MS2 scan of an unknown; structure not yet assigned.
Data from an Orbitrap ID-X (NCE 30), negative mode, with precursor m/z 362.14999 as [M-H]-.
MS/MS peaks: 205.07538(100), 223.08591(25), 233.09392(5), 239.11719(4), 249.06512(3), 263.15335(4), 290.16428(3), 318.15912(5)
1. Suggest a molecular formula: C21H21N3O3
2. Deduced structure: CC(C)CC(NC(=O)c1cc(-c2ccccn2)nc2ccccc12)C(=O)O
